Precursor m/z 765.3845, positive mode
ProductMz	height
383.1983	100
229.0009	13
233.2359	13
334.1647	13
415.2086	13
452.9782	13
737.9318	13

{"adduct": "[2M+H]+", "neutral_mass": "382.1893", "formula": "C22H26N2O4", "fragments": "383.1983 C22H27N2O4+", "instrument": "Bruker timsTOF Pro 2", "collision_energy": "40 eV", "ccs": "261.2"}
